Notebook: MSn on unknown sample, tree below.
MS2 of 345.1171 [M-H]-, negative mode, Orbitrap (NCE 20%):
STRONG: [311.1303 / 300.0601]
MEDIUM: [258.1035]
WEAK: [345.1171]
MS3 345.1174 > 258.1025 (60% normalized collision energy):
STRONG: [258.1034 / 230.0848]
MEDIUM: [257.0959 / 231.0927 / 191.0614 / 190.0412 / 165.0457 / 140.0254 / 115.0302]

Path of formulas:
C20H17N4S- -(C3H5NS)-> C17H12N3-
1. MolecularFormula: C20H18N4S
2. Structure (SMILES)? CCNC(=S)Nc1ccc(-c2nccc3c2[nH]c2ccccc23)cc1
